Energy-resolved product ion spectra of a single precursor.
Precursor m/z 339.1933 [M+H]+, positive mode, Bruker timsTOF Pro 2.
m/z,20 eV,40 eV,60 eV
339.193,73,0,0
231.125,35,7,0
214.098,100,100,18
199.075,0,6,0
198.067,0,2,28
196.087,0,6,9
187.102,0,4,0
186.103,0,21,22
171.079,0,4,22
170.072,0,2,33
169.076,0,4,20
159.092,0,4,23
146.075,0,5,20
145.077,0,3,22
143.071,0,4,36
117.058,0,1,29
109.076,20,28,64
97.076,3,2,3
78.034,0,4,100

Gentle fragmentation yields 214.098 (C12H12N3O+) as the main ion, while stronger fragmentation makes 78.034 (C5H4N+) the main ion.
- Fragment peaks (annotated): 231.125 C12H15N4O+, 214.098 C12H12N3O+, 198.067 C11H8N3O+, 186.103 C11H12N3+, 170.072 C10H8N3+, 169.076 C11H9N2+, 109.076 C6H9N2+, 78.034 C5H4N+
- What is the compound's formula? C18H22N6O
- Candidate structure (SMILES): Cc1nc(CNC(=O)c2cnn(-c3ccccn3)c2C(C)C)[nH]c1C
